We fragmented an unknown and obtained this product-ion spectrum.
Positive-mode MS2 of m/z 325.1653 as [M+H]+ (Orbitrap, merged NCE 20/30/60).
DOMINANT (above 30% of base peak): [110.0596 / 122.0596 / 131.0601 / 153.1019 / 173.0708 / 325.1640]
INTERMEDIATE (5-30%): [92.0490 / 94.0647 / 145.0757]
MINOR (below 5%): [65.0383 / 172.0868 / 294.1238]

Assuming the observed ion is [M+H]+, M is 325.1653 - 1.0073 = 324.1580 Da.
19 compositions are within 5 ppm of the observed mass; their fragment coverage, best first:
C18H20N4O2 -1.9 ppm, 100%
C11H17FN10O +2.9 ppm, 99%
C9H22FN8O2P -2.2 ppm, 85%
C10H22ClFN8O -2.7 ppm, 64%
C13H20F4N4O +2.2 ppm, 58%
The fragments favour C18H20N4O2 (-1.9 ppm; RDBE 11).
With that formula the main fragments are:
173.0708 C10H9N2O+, loss of C8H12N2O
153.1019 C8H13N2O+, loss of C10H8N2O
131.0601 C8H7N2+, loss of C10H14N2O2
122.0596 C7H8NO+, loss of C11H13N3O
110.0596 C6H8NO+, loss of C12H13N3O
The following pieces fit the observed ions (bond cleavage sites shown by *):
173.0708 *C(=O)CCc1nc2ccccc2[nH]1
153.1019 *N(C)Cc1cccnc1OC
131.0601 *Cc1nc2ccccc2[nH]1
122.0596 *Cc1cccnc1OC
Top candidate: 3-(1H-1,3-BENZODIAZOL-2-YL)-N-[(2-METHOXYPYRIDIN-3-YL)METHYL]-N-METHYLPROPANAMIDE, C18H20N4O2, SMILES COc1ncccc1CN(C)C(=O)CCc1nc2ccccc2[nH]1
